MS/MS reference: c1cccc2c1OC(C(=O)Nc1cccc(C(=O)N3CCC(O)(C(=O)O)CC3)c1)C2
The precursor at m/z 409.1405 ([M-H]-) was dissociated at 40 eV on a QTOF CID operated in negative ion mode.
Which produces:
135.056	100
281.094	24
409.142	21
217.099	14
147.057	11
201.104	11
119.050	9
263.104	6
363.137	5
293.094	5
Ion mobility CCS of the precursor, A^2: 194.2
